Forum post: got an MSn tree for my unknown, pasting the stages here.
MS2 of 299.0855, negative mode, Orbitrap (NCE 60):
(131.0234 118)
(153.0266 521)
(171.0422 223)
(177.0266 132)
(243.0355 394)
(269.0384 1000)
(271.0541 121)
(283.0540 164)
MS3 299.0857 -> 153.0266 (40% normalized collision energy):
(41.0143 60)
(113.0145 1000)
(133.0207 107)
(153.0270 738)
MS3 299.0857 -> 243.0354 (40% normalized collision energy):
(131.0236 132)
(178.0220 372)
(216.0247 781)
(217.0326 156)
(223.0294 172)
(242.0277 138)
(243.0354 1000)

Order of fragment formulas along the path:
C14H9F2N6- -(C3H6N)-> C11H3F2N5-
{"adduct": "[M-H]-", "formula": "C14H10F2N6", "smiles": "CCn1cnc2c(Nc3cc(F)cc(F)c3)nc(C#N)nc21", "name": "Cruzain-IN-1"}
